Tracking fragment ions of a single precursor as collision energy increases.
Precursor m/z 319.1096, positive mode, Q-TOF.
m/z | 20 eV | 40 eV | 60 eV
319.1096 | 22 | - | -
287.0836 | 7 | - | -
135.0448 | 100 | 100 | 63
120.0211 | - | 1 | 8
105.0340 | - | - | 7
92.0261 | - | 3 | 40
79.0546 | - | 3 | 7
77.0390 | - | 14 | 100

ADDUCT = [M+H]+
FRAGMENTS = 92.0261 C6H4O+; 77.0390 C6H5+
FORMULA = C16H15FN2O4
NAME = methyl N-[2-fluoro-5-(2-methoxybenzamido)phenyl]carbamate
SMILES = O=C(Nc1cc(NC(=O)c2ccccc2OC)ccc1F)OC
